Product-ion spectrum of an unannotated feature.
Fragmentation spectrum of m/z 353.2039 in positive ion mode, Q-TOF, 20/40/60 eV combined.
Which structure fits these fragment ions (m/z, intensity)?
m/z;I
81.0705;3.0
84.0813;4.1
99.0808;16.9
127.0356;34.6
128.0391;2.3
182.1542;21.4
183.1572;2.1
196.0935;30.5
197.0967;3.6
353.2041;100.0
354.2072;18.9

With [M+H]+ as the ion type, we get M = 353.2039 - 1.0073 = 352.1966.
With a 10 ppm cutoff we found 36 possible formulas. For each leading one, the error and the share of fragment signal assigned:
C19H26F2N2O2 +1.1 ppm, 80%
C13H28N4O7 +2.3 ppm, 53%
C12H23F3N8O +5.5 ppm, 59%
Fragments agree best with C19H26F2N2O2, which has 7 rings plus double bonds and a +1.1 ppm error.
Breaking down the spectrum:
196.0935 C11H12F2N+, loss of C8H15NO2
182.1542 C11H20NO+, loss of C8H7F2NO
127.0356 C7H5F2+, loss of C12H22N2O2
99.0808 C6H11O+, loss of C13H16F2N2O
84.0813 C5H10N+, loss of C14H17F2NO2; tetrahydropyridinium (piperidine type)
81.0705 C6H9+, loss of C13H18F2N2O2
All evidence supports C19H26F2N2O2 with the connectivity CN(CC1CCOCC1)C1CCCN(Cc2ccc(F)cc2F)C1=O.
